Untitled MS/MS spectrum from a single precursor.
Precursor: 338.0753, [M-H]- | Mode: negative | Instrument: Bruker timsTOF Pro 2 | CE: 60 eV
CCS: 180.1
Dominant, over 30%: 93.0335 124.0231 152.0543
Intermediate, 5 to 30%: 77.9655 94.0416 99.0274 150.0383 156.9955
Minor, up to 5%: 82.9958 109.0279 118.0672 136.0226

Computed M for [M-H]-: 338.0753 + 1.0073 = 339.0826
A 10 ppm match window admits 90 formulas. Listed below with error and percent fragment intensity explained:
C14H23Cl2NO2S -0.2 ppm, 100%
C13H23ClNO3PS +0.3 ppm, 100%
C13H17N5O2S2 +0.6 ppm, 100%
C10H18FN5O3S2 -2.8 ppm, 100%
C10H15F2N5O4S +3.8 ppm, 100%
Fragment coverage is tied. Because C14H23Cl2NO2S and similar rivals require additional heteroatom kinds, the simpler C13H17N5O2S2 is chosen (+0.6 ppm; RDBE 8).
Interpreting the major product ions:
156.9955 C4H3N3O2S-, loss of C9H13N2S
152.0543 C8H10NS-, loss of C5H6N4O2S
150.0383 C8H8NS-, loss of C5H8N4O2S
136.0226 C7H6NS-, loss of C6H10N4O2S
124.0231 C6H6NS-, loss of C7H10N4O2S
94.0416 C4H4N3-, loss of C9H12N2O2S2
77.9655 NO2S-, loss of C13H16N4S
Which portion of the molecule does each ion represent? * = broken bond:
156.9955 *S(=O)(=O)c1cnc(N)nc1
152.0543 *Cc1nc2c(s1)CCCC2
150.0383 *Cc1nc2c(s1)CCCC2
136.0226 *c1nc2c(s1)CCCC2
Answer: C13H17N5O2S2, C1CCc2sc(CCNS(=O)(=O)c3cnc(N)nc3)nc2C1
